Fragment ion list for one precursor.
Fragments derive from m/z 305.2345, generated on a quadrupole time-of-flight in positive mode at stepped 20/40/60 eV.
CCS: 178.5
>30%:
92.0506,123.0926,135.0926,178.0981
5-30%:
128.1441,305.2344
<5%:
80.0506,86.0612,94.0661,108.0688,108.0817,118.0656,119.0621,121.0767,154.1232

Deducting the [M+H]+ adduct from the precursor gives 305.2345 - 1.0073 = 304.2272 Da.
Neutral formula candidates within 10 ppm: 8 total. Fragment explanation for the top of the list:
C14H29FN4O2 -0.8 ppm, 17%
C15H33N2O2P -2.4 ppm, 4%
C17H28N4O +3.0 ppm, 100%
C10H25FN10 +8.1 ppm, 53%
C14H32N4OS -8.1 ppm, 4%
The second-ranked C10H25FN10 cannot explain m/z 86.0612, whereas C17H28N4O assigns it as C4H8NO+.
Assigned: C17H28N4O; ppm error +3.0; rings + double bonds 6.
Given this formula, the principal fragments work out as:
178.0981 C9H12N3O+, loss of C8H17N
154.1232 C9H16NO+, loss of C8H13N3
135.0926 C8H11N2+, loss of C9H18N2O
128.1441 C8H18N+, loss of C9H11N3O
123.0926 C7H11N2+, loss of C10H18N2O
92.0506 C6H6N+, loss of C11H23N3O
ID: CC(C)N(CC1CCC1)C(=O)NCc1cccnc1N(C)C  FORMULA: C17H28N4O
